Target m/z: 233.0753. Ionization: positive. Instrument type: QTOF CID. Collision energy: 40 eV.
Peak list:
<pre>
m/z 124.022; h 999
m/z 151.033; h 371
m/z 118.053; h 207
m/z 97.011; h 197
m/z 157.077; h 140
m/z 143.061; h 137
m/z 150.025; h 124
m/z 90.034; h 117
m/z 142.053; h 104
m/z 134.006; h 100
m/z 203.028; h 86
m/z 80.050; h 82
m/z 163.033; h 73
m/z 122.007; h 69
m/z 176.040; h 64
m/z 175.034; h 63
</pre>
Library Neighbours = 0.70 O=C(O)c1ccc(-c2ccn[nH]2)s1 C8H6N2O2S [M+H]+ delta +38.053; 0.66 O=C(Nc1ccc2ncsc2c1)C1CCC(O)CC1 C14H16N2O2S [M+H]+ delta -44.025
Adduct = [M+H-CH3OH]+
Candidate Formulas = C13H13F5 (+1.9 ppm), C10H14F6O (-2.4 ppm), C18H13FO (-3.0 ppm), C13H16N2O2S (+3.7 ppm); 25 CHNOPSFCl formulas within 10 ppm
Formula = C13H16N2O2S
Precursor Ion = C12H13N2OS+
Fragments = 203.028 C10H7N2OS+; 163.033 C8H7N2S+; 151.033 C7H7N2S+; 150.025 C7H6N2S+; 134.006 C7H4NS+; 124.022 C6H6NS+; 122.007 C6H4NS+; 80.050 C5H6N+
Rdbe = 7
Smiles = CCc1cc(C#N)c(NC(=O)C(OC)C2CC2)s1
